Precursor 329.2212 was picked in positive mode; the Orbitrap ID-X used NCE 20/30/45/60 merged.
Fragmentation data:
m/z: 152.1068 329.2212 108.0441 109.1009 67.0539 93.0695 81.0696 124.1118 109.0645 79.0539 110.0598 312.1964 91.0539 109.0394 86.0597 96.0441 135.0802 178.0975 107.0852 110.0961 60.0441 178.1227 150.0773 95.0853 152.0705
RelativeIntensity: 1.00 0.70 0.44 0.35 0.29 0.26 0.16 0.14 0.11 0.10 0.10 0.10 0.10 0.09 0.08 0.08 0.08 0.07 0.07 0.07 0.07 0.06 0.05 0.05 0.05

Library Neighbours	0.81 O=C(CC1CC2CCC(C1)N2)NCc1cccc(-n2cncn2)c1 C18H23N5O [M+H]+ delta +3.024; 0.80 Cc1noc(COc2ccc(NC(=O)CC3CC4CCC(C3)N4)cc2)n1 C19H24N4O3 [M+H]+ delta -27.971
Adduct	[M+H]+
Candidate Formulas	C15H28F4N2O (+0.4 ppm), C15H29ClN6 (-0.9 ppm), C10H26F2N8O2 (-2.3 ppm), C20H28N2O2 (-3.5 ppm), C16H24N8 (+4.7 ppm); 10 CHNOPSFCl formulas within 5 ppm
Formula	C20H28N2O2
Fragments	152.1068 C9H14NO+; 109.1009 C8H13+; 108.0441 C6H6NO+; 93.0695 C7H9+; 67.0539 C5H7+
Smiles	O(c1ccc(NC(=O)CC2CC3CCC(C2)N3)cc1)C1CCCC1
